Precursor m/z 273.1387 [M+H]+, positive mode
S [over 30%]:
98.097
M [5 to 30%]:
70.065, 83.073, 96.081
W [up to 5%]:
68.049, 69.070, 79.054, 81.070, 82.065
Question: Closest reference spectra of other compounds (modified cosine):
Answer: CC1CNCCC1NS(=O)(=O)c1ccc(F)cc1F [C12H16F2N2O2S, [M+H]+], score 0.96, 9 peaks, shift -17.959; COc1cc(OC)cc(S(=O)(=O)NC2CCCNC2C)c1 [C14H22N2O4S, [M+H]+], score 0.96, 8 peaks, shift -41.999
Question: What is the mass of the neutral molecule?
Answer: 272.1307
Question: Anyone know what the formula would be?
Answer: C11H20N4O2S
Question: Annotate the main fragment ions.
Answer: 98.097 C6H12N+, 96.081 C6H10N+, 83.073 C5H9N+, 82.065 C5H8N+, 81.070 C6H9+, 70.065 C4H8N+
Question: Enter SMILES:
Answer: Cc1cnn(C)c1S(=O)(=O)NC1CCCNC1C
Question: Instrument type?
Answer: Bruker timsTOF Pro 2
Question: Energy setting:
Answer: 40 eV
Question: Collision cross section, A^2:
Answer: 159.4
